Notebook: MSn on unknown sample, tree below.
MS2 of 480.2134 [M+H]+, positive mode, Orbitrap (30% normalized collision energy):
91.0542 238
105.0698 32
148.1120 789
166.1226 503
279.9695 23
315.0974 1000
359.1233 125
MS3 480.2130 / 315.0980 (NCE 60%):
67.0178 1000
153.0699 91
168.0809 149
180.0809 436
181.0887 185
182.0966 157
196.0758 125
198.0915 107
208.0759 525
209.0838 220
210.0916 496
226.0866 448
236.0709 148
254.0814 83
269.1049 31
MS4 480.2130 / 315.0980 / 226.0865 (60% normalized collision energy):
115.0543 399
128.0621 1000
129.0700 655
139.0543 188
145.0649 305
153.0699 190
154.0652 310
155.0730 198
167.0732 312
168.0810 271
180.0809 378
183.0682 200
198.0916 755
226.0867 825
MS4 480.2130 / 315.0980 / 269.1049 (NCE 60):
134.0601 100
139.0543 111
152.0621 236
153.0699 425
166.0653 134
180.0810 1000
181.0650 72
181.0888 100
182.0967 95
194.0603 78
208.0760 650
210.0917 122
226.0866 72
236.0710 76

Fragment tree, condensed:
C26H30N3O6+, minus C10H15NO gives C16H15N2O5+, minus C2H3NO3 gives C14H12NO2+
C26H30N3O6+, minus C10H15NO gives C16H15N2O5+, minus NO2 gives C16H15NO3+
{"formula": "C26H29N3O6", "smiles": "CN(CCOC(=O)C1=C(C)NC(C)=C(C(=O)OC)C1c1cccc([N+](=O)[O-])c1)Cc1ccccc1", "name": "Nicardipine"}
